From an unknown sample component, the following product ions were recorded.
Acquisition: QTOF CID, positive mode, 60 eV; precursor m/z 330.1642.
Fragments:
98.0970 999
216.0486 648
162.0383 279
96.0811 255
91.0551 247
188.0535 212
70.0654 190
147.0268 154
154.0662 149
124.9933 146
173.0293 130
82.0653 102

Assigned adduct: [M+H]+. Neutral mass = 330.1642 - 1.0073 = 329.1569 Da.
Mass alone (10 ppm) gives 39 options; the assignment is C18H23N3OS, error +2.2 ppm, RDBE 9.
Fragment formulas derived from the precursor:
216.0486 C12H10NOS+, loss of C6H14N2
188.0535 C11H10NS+, loss of C7H14N2O
98.0970 C6H12N+, loss of C12H12N2OS
96.0811 C6H10N+, loss of C12H14N2OS
91.0551 C7H7+, loss of C11H17N3OS; benzyl/tropylium
What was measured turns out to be CN1CCC(NC(=O)c2csc(CCc3ccccc3)n2)CC1, i.e. C18H23N3OS.
